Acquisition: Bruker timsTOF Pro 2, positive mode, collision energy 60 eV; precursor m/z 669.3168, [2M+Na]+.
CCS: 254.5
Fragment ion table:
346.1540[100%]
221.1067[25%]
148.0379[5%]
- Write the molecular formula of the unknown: C19H21N3O2
- Any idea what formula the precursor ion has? C38H42N6NaO4+
- What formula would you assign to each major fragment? 221.1067 C15H13N2+, 148.0379 C6H7NNaO2+
- Which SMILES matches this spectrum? Cc1cccc(C(NC(=O)CN2CCCC2=O)c2ccccn2)c1
